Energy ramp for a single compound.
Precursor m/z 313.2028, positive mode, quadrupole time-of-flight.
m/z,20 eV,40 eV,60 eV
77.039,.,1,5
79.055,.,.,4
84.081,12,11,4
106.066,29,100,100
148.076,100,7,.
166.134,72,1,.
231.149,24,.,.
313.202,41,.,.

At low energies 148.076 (C9H10NO+) dominates the spectrum; 106.066 (C7H8N+) does so at high energies.
Question: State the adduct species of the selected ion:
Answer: [M+H]+
Question: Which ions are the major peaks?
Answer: 231.149 C14H19N2O+; 166.134 C9H16N3+; 148.076 C9H10NO+; 106.066 C7H8N+; 84.081 C5H10N+
Question: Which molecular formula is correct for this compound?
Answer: C18H24N4O
Question: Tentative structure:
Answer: CC(=O)Nc1ccc(CN2CCCC(n3cc(C)cn3)C2)cc1
Question: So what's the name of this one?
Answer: N-(4-{[3-(4-methyl-1H-pyrazol-1-yl)piperidin-1-yl]methyl}phenyl)acetamide
